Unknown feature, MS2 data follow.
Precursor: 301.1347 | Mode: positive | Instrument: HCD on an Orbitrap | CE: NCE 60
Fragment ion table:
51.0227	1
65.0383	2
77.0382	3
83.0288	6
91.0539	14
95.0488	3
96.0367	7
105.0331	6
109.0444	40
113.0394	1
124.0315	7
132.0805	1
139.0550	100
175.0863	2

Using [M+H]+, the arithmetic 301.1347 - 1.0073 gives 300.1274 Da for M.
There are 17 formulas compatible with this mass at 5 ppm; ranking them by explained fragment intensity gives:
C17H17FN2O2 +0.1 ppm, 100%
C14H18F2N2O3 -3.7 ppm, 100%
C7H15F3N8O2 +1.4 ppm, 67%
C12H18ClFN6 +2.9 ppm, 40%
C10H17FN8S -2.2 ppm, 39%
Although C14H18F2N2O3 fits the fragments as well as C17H17FN2O2 does, the formula is C17H17FN2O2 (+0.1 ppm, RDBE 10).
What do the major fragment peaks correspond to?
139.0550 C8H8FO+, loss of C9H10N2O
124.0315 C7H5FO+, loss of C10H13N2O
109.0444 C7H6F+, loss of C10H12N2O2; fluorobenzyl
105.0331 C7H5O+, loss of C10H13FN2O; benzoyl
96.0367 C6H5F+, loss of C11H13N2O2
91.0539 C7H7+, loss of C10H11FN2O2; benzyl/tropylium
83.0288 C5H4F+, loss of C12H14N2O2
77.0382 C6H5+, loss of C11H13FN2O2; phenyl
Which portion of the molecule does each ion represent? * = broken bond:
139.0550 *Cc1cccc(OC)c1F
124.0315 *c1cccc(OC)c1F
109.0444 *Cc1cccc(*)c1F
105.0331 *c1cccc(OC)c1*
Result: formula C17H17FN2O2, SMILES COc1cccc(CNc2ccc3c(c2)C(=O)NCC3)c1F
